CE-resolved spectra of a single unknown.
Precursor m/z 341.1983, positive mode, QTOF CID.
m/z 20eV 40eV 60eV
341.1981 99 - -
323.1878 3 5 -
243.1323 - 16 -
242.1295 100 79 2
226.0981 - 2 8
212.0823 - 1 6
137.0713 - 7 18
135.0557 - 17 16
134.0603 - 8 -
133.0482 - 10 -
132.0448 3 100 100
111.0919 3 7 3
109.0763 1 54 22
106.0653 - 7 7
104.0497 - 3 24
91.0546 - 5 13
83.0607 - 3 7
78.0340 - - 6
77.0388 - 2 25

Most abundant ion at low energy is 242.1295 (C14H16N3O+); at high energy it is 132.0448 (C8H6NO+).
- How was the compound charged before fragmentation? [M+H]+
- Annotate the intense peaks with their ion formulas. 242.1295 C14H16N3O+; 137.0713 C7H9N2O+; 135.0557 C7H7N2O+; 132.0448 C8H6NO+; 109.0763 C6H9N2+; 104.0497 C7H6N+; 91.0546 C7H7+; 77.0388 C6H5+
- State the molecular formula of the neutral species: C19H24N4O2
- What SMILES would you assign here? CCc1cc(C(=O)Nc2cccc(CN3CCCCC3=O)c2)n(C)n1
- Name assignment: 3-ethyl-1-methyl-N-{3-[(2-oxopiperidin-1-yl)methyl]phenyl}-1H-pyrazole-5-carboxamide
